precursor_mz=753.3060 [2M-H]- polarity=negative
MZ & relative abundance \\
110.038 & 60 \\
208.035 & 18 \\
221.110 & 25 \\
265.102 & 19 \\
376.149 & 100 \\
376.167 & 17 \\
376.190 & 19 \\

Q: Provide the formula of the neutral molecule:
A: C19H24FN3O2S
Q: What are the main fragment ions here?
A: 265.102 C13H17N2O2S-, 221.110 C12H14FN2O-
Q: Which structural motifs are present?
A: amide; tertiary amine; benzene ring; thiophene; aryl fluoride
Q: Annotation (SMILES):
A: O=C(CN(CC(=O)NCc1cccs1)C(C)(C)C)Nc1ccc(F)cc1
Q: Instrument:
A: Bruker timsTOF Pro 2
Q: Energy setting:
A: stepped 20/40/60 eV
Q: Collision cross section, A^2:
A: 273.1
